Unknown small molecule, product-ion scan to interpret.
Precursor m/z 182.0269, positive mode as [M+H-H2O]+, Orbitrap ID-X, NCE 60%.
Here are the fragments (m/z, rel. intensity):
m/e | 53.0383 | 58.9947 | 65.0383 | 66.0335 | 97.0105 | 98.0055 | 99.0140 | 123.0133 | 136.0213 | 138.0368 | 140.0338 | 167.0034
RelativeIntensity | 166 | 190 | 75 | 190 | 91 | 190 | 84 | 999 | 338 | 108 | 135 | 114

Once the [M+H-H2O]+ adduct is accounted for, M = 182.0269 + 17.0033 = 199.0302 Da.
Got 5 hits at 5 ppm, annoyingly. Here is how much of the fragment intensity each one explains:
C8H9NO3S -0.6 ppm, 95%
C6H3F2N5O -1.9 ppm, 0%
C5H7F2NO5 +4.8 ppm, 16%
Flag: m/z 99.0140 has no C5H7F2NO5-derived formula; C8H9NO3S gives C4H5NS+.
The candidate C8H9NO3S wins on explained fragment intensity; error -0.6 ppm, RDBE 5.
Which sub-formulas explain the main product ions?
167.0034 C7H5NO2S+, loss of CH3
136.0213 C7H6NS+, loss of formic acid (or H2O + CO) (CH2O2)
123.0133 C6H5NS+, loss of C2H3O2
98.0055 C4H4NS+, loss of C4H4O2
53.0383 C4H5+, loss of C4H3NO2S
Substructure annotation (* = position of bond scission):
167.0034 *CCC(*)c1ncc(C(=O)O)s1
Structure: O=C(O)c1cnc(C2CCCO2)s1 (C8H9NO3S).
